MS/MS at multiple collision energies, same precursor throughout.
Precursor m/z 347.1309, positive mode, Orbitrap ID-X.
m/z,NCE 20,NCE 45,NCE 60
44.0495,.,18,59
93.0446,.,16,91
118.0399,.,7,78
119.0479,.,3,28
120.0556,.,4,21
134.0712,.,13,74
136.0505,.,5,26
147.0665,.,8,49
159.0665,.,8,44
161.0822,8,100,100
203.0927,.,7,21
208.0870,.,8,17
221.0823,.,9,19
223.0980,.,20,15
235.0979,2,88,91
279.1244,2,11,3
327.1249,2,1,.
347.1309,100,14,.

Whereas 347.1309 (C17H17F2N4O2+) is the most intense fragment under gentle conditions, 161.0822 (C8H9N4+) prevails under harsh ones.
What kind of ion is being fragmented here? [M+H]+. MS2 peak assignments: 279.1244 C16H15N4O+; 235.0979 C14H11N4+; 223.0980 C13H11N4+; 221.0823 C13H9N4+; 203.0927 C10H11N4O+; 161.0822 C8H9N4+; 159.0665 C8H7N4+; 147.0665 C7H7N4+. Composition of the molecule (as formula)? C17H16F2N4O2. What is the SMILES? c1ccc(C2CN(c3ncnc4[nH]ccc34)CCO2)cc1OC(F)F.
